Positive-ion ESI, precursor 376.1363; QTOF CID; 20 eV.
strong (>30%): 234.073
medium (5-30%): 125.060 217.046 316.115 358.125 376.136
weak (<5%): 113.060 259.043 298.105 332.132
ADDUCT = [M+H]+
FORMULA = C20H19F2NO4
SMILES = c1cc(-c2ccc(C(=O)NC3(CC(=O)O)CCOCC3)c(F)c2)ccc1F
